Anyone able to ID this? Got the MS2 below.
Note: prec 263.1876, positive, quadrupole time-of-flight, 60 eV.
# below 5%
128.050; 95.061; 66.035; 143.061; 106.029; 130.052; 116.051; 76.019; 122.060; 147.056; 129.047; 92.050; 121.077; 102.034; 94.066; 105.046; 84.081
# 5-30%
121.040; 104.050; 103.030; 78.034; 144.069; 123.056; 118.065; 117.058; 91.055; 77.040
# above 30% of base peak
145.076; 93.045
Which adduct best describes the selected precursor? [M+H]+
Neutral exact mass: 262.1794
Identify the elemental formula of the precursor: C14H23N4O+
Product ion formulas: 145.076 C9H9N2+; 121.040 C6H5N2O+; 104.050 C7H6N+; 103.030 C6H3N2+; 93.045 C5H5N2+
Which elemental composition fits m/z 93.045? C5H5N2+
If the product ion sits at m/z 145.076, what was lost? C5H14N2O
State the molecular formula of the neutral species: C14H22N4O
What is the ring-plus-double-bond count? 6
What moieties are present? amide; primary amine; aniline nitrogen; pyridine; piperidine
Any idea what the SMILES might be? CC(C)Nc1ncccc1C(=O)N1CCC(N)CC1
